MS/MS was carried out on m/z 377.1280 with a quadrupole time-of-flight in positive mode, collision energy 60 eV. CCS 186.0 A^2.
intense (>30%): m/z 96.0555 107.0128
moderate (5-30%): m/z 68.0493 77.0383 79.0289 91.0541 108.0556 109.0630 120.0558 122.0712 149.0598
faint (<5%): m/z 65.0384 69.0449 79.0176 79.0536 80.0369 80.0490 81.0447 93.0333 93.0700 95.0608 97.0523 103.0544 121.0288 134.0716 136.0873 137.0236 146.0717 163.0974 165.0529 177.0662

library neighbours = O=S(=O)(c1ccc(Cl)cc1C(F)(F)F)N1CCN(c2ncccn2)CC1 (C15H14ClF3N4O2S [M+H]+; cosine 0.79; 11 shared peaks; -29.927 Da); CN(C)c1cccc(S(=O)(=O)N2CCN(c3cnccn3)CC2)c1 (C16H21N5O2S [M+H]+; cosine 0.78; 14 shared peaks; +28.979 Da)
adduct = [M+H]+
neutral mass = 376.1205
formula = C17H20N4O4S
fragments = 122.0712 C6H8N3+, 107.0128 C6H3O2+, 96.0555 C4H6N3+
groups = sulfonamide, benzene ring, piperazine, pyrimidine
smiles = O=S(=O)(c1ccc2c(c1)OCCCO2)N1CCN(c2ncccn2)CC1
